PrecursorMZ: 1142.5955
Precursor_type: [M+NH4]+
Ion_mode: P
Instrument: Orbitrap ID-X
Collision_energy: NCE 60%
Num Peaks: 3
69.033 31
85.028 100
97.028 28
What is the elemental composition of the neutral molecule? C53H88O25
Fragmentation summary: 97.028 C5H5O2+; 85.028 C4H5O2+; 69.033 C4H5O+
Report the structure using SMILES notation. COC1CC(OC2CCC3(C)C(=CCC4C3CCC3(C)C(C(C)O)CCC43O)C2)OC(C)C1OC1OC(C)C(OC2OC(COC3OC(COC4OC(CO)C(O)C(O)C4O)C(O)C(O)C3O)C(O)C(O)C2O)C(OC)C1O
